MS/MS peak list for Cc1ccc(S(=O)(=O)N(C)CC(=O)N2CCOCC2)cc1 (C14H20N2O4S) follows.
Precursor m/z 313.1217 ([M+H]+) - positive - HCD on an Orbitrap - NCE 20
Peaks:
abundant (> 30 %) at m/z 313.121, 198.058.
less abundant (5–30 %) at m/z 270.079, 155.016.
